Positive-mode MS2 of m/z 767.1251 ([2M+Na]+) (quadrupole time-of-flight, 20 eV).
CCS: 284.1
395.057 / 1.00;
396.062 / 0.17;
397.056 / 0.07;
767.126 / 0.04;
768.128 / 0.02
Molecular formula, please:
C19H14ClFN2O3
Sum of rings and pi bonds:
13
